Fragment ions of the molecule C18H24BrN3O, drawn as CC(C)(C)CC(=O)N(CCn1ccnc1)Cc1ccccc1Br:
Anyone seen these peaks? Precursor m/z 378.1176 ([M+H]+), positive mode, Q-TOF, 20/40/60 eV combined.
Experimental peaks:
378.118 3 C18H25BrN3O+
310.081 66 C15H21BrNO+
254.018 2 C11H13BrNO+
168.965 100 C7H6Br+
90.047 15 C7H6+
89.039 6 C7H5+
